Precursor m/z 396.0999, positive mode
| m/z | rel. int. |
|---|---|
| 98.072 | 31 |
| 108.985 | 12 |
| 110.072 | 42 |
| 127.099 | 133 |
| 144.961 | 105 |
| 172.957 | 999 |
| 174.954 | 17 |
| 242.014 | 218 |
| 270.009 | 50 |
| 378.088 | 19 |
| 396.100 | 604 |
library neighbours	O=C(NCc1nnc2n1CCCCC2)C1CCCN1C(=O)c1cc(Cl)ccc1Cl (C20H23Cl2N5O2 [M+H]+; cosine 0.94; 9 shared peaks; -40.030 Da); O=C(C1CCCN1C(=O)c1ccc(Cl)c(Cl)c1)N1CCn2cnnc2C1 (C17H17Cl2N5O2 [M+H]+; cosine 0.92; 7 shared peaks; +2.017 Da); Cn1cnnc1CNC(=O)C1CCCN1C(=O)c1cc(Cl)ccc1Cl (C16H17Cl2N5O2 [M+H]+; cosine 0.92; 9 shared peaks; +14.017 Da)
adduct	[M+H]+
neutral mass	395.0916
candidate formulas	C17H19Cl2N5O2 (+2.6 ppm), C23H14ClN5 (-2.9 ppm), C12H13N9O7 (-3.0 ppm), C10H24Cl2N5O5P (+8.6 ppm), C12H21F4N3O3S2 (-8.7 ppm); 178 CHNOPSFCl formulas within 10 ppm
formula	C17H19Cl2N5O2
fragments	242.014 C11H10Cl2NO+, 172.957 C7H3Cl2O+, 127.099 C5H11N4+
smiles	Cc1nnc(CNC(=O)C2CCCN2C(=O)c2cc(Cl)ccc2Cl)n1C
instrument	Bruker timsTOF Pro 2
collision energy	stepped 20/40/60 eV
ccs	190.3
